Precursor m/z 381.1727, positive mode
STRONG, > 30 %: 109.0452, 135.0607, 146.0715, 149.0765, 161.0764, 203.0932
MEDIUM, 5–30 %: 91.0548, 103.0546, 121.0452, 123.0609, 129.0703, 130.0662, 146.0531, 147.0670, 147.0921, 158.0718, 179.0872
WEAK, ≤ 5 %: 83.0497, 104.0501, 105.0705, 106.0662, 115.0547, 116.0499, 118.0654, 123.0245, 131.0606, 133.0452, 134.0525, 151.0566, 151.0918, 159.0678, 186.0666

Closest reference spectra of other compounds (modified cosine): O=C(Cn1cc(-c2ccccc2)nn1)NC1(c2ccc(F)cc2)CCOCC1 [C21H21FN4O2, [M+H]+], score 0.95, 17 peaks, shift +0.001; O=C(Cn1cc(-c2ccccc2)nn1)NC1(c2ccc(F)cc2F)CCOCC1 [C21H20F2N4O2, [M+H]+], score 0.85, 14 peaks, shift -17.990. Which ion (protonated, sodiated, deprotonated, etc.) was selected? [M+H]+. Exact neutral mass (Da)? 380.1649. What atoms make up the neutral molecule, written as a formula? C21H21FN4O2. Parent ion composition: C21H22FN4O2+. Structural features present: amide, benzene ring, aryl fluoride. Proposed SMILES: O=C(Cn1cc(-c2ccccc2)nn1)NC1(c2cccc(F)c2)CCOCC1. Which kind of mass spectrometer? Bruker timsTOF Pro 2. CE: 40 eV. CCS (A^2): 196.3.
